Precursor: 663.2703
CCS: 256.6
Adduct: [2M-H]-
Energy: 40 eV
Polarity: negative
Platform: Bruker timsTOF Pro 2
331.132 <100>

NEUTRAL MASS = 332.1386
FORMULA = C18H16N6O
FRAGMENTS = 331.132 C18H15N6O-
